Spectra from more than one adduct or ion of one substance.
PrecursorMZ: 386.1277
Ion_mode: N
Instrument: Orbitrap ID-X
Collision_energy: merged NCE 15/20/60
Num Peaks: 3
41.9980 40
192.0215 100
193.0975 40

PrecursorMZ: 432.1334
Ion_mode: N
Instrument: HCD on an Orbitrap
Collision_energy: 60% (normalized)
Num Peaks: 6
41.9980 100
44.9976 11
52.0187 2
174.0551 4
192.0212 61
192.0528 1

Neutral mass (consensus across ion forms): 387.1350 from 386.1277 as [M-H]-; 387.1352 from 432.1334 as [M+HCOO]-
FORMULA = C20H22ClN3O3
FRAGMENTS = from the [M-H]- precursor, 193.0975 C10H13N2O2-; 192.0215 C10H7ClNO-; 41.9980 CNO-
SMILES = O=C(NC1CC(=O)N(c2ccc(Cl)cc2)C1)N(CCO)Cc1ccccc1
